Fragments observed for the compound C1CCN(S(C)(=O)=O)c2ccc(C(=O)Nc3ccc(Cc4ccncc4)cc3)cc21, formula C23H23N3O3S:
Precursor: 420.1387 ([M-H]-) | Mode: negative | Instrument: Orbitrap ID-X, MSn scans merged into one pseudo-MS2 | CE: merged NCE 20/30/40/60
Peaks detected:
(41.998, 2); (130.065, 8); (144.045, 2); (146.060, 8); (147.068, 16); (195.035, 18); (209.070, 19); (210.058, 45); (313.133, 2); (340.144, 65); (341.152, 100); (420.136, 35)
